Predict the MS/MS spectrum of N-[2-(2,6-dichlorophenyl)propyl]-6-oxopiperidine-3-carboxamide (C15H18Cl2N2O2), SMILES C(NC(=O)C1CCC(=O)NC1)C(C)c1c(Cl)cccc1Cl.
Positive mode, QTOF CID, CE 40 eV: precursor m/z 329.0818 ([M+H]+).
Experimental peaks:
70.0651 7 C4H8N+
86.0600 5 C4H8NO+
98.0605 24 C5H8NO+
114.0554 5 C5H8NO2+
158.9768 100 C7H5Cl2+
187.0089 6 C9H9Cl2+
204.0350 5 C9H12Cl2N+
258.0448 7 C12H14Cl2NO+
Collision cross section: 170.8
